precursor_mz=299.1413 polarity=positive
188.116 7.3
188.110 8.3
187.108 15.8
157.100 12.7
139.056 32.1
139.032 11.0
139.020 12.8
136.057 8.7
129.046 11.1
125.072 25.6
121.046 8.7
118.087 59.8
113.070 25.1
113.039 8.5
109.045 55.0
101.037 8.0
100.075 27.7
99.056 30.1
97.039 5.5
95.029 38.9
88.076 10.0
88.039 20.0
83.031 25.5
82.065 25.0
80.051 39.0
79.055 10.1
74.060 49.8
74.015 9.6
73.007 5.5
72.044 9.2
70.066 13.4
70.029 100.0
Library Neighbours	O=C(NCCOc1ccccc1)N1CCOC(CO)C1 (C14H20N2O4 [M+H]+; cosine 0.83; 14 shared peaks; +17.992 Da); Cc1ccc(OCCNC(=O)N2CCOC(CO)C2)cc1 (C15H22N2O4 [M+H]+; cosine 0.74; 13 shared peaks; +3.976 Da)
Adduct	[M+H]+
Formula	C14H19FN2O4
Fragments	118.087 C5H12NO2+; 109.045 C7H6F+; 95.029 C6H4F+; 74.060 C3H8NO+; 70.029 C3H4NO+
Diagnostic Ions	109.045 = fluorobenzyl; 100.075 = methylene-morpholinium
Groups	alcohol, urea, benzene ring, morpholine, aryl fluoride
Smiles	O=C(NCCOc1cccc(F)c1)N1CCOC(CO)C1
Instrument	Bruker timsTOF Pro 2
Collision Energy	60 eV
Ccs	169.3
